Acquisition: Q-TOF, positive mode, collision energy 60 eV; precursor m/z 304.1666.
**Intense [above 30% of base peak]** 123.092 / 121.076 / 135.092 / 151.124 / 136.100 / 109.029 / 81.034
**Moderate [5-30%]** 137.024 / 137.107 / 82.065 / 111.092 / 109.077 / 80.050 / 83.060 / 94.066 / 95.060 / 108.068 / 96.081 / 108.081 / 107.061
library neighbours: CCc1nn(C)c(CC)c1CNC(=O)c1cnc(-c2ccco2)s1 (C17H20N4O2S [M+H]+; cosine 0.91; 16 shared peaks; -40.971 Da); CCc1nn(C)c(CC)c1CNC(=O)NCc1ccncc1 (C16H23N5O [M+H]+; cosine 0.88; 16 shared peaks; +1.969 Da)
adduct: [M+H]+
candidate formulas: C9H21N9OS (+1.1 ppm), C16H21N3O3 (+3.4 ppm), C9H18FN9O2 (+8.5 ppm); 22 CHNOPSFCl formulas within 10 ppm
formula: C16H21N3O3
precursor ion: C16H22N3O3+
smiles: C(NC(=O)c1cc(O)cc(O)c1)c1c(CC)nn(C)c1CC
name: N-[(3,5-diethyl-1-methyl-1H-pyrazol-4-yl)methyl]-3,5-dihydroxybenzamide
